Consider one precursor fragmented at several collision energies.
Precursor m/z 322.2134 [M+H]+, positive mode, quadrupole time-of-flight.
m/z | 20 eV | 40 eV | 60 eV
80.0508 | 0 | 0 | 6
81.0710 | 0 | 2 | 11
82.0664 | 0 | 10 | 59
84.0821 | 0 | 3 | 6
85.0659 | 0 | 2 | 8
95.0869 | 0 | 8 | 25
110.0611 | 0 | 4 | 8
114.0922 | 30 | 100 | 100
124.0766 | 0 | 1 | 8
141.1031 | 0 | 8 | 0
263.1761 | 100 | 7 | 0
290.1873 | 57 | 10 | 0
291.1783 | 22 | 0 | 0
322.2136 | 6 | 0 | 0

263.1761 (C15H23N2O2+) is most intense at low collision energy but is overtaken by 114.0922 (C6H12NO+) at high collision energy.
{"fragments": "290.1873 C16H24N3O2+, 263.1761 C15H23N2O2+, 114.0922 C6H12NO+, 95.0869 C7H11+, 82.0664 C5H8N+, 81.0710 C6H9+", "formula": "C17H27N3O3", "smiles": "C(=O)(NC)C1(COC)CCCN1C(=O)CC1(C#N)CCCCC1", "name": "1-[2-(1-cyanocyclohexyl)acetyl]-2-(methoxymethyl)-N-methylpyrrolidine-2-carboxamide"}
